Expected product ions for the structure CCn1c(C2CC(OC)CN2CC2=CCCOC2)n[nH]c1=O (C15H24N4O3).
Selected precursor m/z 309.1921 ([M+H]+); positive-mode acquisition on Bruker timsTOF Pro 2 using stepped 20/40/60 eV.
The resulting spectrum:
68.0503 2 C4H6N+
97.0653 17 C6H9O+
100.0763 6 C5H10NO+
164.1078 2 C10H14NO+
196.1348 100 C11H18NO2+
309.1924 12 C15H25N4O3+
Collision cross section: 172.8
